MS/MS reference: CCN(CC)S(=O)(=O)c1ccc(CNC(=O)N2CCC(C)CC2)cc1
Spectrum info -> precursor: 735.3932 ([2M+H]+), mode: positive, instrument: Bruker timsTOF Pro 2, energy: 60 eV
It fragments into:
# strong (> 30 %)
100.1130 [C6H14N+],126.0924 [C7H12NO+],231.1499 [C14H19N2O+],247.1450
# medium (5–30 %)
72.0815 [C4H10N+],83.0858 [C6H11+],162.1290
# weak (≤ 5 %)
291.0778
CCS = 269.3
